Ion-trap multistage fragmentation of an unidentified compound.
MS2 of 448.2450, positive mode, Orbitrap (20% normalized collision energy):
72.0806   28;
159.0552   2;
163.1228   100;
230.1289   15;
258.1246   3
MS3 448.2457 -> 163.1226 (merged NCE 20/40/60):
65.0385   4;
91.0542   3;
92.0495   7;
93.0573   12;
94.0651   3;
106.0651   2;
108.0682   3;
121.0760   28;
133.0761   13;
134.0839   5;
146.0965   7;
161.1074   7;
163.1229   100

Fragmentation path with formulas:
C24H30N7O2+ -(C14H15N5O2)-> C10H15N2+
Which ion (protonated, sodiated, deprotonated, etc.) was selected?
[M+H]+
State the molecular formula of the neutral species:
C24H29N7O2
Structure, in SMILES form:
CCCC(NC(=O)Cc1ccc(-n2cnnn2)cc1)C(=O)Nc1cccc(N2CCCC2)c1
